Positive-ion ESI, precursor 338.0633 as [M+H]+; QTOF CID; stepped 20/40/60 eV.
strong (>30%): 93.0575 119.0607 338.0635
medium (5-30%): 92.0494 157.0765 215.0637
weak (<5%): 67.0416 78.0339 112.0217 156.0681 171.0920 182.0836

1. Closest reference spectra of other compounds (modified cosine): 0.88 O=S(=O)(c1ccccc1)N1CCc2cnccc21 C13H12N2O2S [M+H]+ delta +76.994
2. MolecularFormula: C14H15N3O3S2
3. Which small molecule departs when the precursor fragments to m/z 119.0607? C7H9NO3S2
4. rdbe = 9
5. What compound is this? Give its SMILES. CC(=O)NCc1ccc(S(=O)(=O)N2CCc3cnccc32)s1
